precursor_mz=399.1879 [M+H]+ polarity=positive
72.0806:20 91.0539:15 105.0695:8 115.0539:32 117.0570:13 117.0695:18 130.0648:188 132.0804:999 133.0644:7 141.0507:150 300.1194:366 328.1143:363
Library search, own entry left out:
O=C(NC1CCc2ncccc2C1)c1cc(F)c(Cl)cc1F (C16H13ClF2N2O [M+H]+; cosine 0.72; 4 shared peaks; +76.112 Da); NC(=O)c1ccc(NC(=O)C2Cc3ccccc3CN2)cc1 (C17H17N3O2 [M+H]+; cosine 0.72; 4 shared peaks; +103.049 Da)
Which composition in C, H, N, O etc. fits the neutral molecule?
C23H24F2N2O2
Elemental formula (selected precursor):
C23H25F2N2O2+
Label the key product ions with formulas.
328.1143 C19H16F2NO2+, 300.1194 C18H16F2NO+, 132.0804 C9H10N+
Determine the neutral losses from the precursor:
C4H9N (pyrrolidine) to 328.1143
Candidate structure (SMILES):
O=C(C1Cc2ccccc2CN1C(=O)Cc1ccc(C(F)F)cc1)N1CCCC1
MS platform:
Orbitrap ID-X
Which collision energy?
stepped or merged NCE 15/20/60
